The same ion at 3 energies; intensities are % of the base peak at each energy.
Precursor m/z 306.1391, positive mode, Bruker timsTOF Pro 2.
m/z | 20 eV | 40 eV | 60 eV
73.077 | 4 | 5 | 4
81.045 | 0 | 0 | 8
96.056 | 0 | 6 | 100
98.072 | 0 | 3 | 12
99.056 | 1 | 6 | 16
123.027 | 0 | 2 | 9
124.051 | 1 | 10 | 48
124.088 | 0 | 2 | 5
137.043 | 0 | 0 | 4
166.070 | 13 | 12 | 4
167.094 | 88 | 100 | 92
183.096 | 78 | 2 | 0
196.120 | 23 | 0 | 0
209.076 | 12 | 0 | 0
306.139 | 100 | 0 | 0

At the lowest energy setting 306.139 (C14H20N5OS+) is the base peak; at the highest, 96.056 (C4H6N3+) is.
1. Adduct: [M+H]+
2. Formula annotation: C14H19N5OS
3. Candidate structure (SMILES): Cn1cc(NC(=O)NCCN2CCc3sccc3C2)cn1
